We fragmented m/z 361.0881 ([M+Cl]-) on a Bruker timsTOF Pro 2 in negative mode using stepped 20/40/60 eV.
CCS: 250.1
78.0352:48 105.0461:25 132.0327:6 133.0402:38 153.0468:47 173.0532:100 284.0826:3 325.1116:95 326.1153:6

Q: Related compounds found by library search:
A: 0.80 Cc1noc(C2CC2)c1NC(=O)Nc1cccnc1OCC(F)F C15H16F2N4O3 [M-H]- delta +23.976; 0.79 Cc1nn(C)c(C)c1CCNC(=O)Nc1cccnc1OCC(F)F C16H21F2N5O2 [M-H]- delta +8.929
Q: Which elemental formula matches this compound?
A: C14H16F2N4O3
Q: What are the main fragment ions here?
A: 325.1116 C14H15F2N4O3-, 173.0532 C7H7F2N2O-, 153.0468 C7H6FN2O-, 133.0402 C7H5N2O-, 105.0461 C6H5N2-, 78.0352 C5H4N-
Q: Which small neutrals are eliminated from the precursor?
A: ClH (hydrogen chloride) to 325.1116
Q: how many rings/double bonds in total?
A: 8
Q: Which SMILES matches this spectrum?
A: CCc1onc(C)c1NC(=O)Nc1cccnc1OCC(F)F
Q: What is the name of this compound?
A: 1-[2-(2,2-difluoroethoxy)pyridin-3-yl]-3-(5-ethyl-3-methyl-1,2-oxazol-4-yl)urea
